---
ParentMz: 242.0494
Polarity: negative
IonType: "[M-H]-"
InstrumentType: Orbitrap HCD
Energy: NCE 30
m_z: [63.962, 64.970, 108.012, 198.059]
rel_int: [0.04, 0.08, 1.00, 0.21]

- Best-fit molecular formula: C10H13NO4S
- Molecular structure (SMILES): Cc1ccc(S(=O)(=O)N(C)C)cc1C(=O)O
